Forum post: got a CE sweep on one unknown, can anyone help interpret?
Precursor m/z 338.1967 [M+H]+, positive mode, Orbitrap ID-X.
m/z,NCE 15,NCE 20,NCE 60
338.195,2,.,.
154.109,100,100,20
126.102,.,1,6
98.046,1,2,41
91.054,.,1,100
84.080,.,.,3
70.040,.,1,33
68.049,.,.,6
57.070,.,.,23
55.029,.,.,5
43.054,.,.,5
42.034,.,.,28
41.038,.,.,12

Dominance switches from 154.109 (C6H12N5+) to 91.054 (C7H7+) across the collision energy range.
FRAGMENTS	154.109 C6H12N5+, 98.046 C2H4N5+, 91.054 C7H7+, 57.070 C4H9+, 41.038 C3H5+
FORMULA	C19H23N5O
SMILES	c1cc(CNc2nnn(CCCC)n2)ccc1OCc1ccccc1
